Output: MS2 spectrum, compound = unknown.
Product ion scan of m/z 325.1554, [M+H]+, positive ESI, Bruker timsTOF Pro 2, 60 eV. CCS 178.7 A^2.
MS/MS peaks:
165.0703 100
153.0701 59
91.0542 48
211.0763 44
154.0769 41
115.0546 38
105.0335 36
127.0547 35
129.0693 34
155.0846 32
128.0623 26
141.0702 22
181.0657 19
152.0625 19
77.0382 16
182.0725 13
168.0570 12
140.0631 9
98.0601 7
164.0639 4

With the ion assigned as [M+H]+, the free molecule has mass 325.1554 - 1.0073 = 324.1481.
Even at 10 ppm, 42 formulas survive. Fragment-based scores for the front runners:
C10H22FN6O3P +1.9 ppm, 84%
C19H20N2O3 +2.3 ppm, 100%
C9H18F2N8O3 +3.5 ppm, 81%
C17H17FN6 -5.4 ppm, 83%
C12H17FN8O2 +7.0 ppm, 100%
Result: C19H20N2O3 (+2.3 ppm, RDBE 11). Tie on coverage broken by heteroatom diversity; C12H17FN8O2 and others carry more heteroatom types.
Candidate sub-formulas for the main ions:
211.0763 C14H11O2+, loss of C5H10N2O
165.0703 C13H9+, loss of C6H12N2O3
155.0846 C12H11+, loss of C7H10N2O3
154.0769 C12H10+, loss of C7H11N2O3
153.0701 C12H9+, loss of C7H12N2O3
105.0335 C7H5O+, loss of C12H16N2O2; benzoyl
91.0542 C7H7+, loss of C12H14N2O3; benzyl/tropylium
Substructures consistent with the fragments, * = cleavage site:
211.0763 *C(=O)c1cc(Cc2ccccc2)ccc1O
165.0703 *c1ccc(Cc2ccccc2)cc1*
105.0335 *Cc1ccc(O)c(*)c1
91.0542 *Cc1ccccc1
Note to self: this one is O=C1CCC(NC(=O)c2cc(Cc3ccccc3)ccc2O)CN1, C19H20N2O3.
